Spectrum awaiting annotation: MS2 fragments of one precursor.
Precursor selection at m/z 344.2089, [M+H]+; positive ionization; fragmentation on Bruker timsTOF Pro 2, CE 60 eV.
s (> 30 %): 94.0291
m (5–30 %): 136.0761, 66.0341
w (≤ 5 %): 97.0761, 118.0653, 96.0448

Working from [M+H]+: M = 344.2089 - 1.0073 = 343.2016 Da.
At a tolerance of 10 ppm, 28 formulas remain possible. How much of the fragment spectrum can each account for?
C15H26FN5O3 -1.0 ppm, 100%
C18H25N5O2 +2.3 ppm, 100%
C13H26ClN9 +4.8 ppm, 100%
C13H23F2N9 -8.2 ppm, 100%
C16H24F3N5 +9.4 ppm, 100%
Candidates C18H25N5O2 and C13H26ClN9 share identical fragment coverage; final call C18H25N5O2 (+2.3 ppm, RDBE 9).
The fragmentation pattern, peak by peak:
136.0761 C8H10NO+, loss of C10H16N4O
97.0761 C5H9N2+, loss of C13H17N3O2
94.0291 C5H4NO+, loss of C13H22N4O
66.0341 C4H4N+, loss of C14H22N4O2
Which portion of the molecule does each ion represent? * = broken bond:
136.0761 *C(=O)c1cccn1C(C)C
97.0761 *C1CN(*)CCN1C
94.0291 *C(=O)c1cccn1*
66.0341 *c1cccn1*
Hence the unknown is c1(C2CN(C(=O)c3cccn3C(C)C)CCN2C)nc(C2CC2)no1, corresponding to C18H25N5O2.
